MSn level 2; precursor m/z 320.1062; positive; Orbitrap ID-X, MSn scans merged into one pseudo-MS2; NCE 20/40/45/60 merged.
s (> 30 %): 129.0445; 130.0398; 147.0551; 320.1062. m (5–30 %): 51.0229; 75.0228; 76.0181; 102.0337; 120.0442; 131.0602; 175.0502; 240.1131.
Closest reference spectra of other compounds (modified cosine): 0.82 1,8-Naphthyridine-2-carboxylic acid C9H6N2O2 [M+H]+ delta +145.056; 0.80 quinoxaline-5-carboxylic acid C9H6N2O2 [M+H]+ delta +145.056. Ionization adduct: [M+H]+. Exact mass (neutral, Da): 319.0991. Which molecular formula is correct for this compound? C15H17N3O3S. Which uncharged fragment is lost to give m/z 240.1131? CH4O2S. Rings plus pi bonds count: 9. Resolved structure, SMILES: CS(=O)(=O)C1CCN(C(=O)c2cnc3ccccc3n2)CC1. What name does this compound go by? 2-(4-methanesulfonylpiperidine-1-carbonyl)quinoxaline.
